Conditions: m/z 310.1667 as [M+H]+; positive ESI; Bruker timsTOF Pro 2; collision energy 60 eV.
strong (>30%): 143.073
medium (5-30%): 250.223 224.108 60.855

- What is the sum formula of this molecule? C17H19N5O
- Structure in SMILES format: Cc1cc(C)n(-c2ccc(C(C)NC(=O)c3cnc[nH]3)cc2)n1
